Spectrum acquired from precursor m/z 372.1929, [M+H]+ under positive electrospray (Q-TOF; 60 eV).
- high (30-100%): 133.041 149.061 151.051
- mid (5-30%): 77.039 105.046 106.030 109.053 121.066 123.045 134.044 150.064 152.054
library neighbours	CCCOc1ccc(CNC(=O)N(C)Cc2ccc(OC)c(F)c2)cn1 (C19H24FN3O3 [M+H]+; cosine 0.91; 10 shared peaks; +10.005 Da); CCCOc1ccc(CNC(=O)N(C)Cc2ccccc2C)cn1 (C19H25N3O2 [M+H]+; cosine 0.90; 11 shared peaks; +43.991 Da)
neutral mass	371.1845
formula	C20H25N3O4
diagnostic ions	77.039 = phenyl
smiles	CC(C)Oc1ccc(CNC(=O)N(C)Cc2ccc3c(c2)OCCO3)cn1
